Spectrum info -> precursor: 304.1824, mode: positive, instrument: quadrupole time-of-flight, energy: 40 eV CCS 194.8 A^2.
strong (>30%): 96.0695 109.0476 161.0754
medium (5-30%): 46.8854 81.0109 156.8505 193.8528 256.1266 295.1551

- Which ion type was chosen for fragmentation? [M+H]+
- What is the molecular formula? C17H22FN3O
- Fragmentation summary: 256.1266 C15H15FN3+; 161.0754 C11H10F+; 96.0695 C5H8N2+
- Compound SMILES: Cn1cncc1CNCC1(c2cccc(F)c2)CCOCC1
- Name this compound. {[4-(3-fluorophenyl)oxan-4-yl]methyl}[(1-methyl-1H-imidazol-5-yl)methyl]amine
